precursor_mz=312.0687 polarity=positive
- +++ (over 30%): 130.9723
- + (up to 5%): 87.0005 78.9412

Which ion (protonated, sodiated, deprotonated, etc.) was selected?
[M+H]+
Which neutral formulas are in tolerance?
C12H14ClN5OS (+2.1 ppm), C12H8F3N5O2 (-5.1 ppm), C17H10FNO4 (+6.6 ppm), C13H12F2N3O2P (-6.7 ppm), C8H18N5O2PS2 (-8.1 ppm); 58 CHNOPSFCl formulas within 10 ppm
Formula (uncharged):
C12H14ClN5OS
Looking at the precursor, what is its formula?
C12H15ClN5OS+
Which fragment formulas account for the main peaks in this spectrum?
130.9723 C5H4ClS+
Any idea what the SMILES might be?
C1CN(C(=O)c2c[nH]nn2)CCN1Cc1ccc(Cl)s1
Instrument:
Bruker timsTOF Pro 2
Energy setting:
40 eV
Collision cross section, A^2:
174.6
